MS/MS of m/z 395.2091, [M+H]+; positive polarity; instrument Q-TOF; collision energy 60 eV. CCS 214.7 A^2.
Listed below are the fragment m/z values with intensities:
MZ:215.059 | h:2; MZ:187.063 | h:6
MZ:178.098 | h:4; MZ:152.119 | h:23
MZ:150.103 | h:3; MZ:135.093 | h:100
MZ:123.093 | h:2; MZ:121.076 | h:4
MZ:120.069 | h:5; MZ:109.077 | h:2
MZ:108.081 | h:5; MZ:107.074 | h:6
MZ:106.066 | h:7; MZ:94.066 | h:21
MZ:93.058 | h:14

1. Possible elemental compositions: C21H31ClN2O3 (-1.3 ppm), C14H31ClN8OS (-3.0 ppm), C22H26N4O3 (+3.4 ppm), C18H32ClFN2O4 (-4.2 ppm); 68 CHNOPSFCl formulas within 10 ppm
2. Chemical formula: C22H26N4O3
3. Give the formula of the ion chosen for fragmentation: C22H27N4O3+
4. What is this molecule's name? N-{[6-(dimethylamino)pyridin-3-yl]methyl}-5-ethoxy-2-methyl-2H,3H,8H-furo[3,2-g]indole-7-carboxamide
5. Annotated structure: CCOc1cc2c(c3[nH]c(C(=O)NCc4ccc(N(C)C)nc4)cc13)OC(C)C2
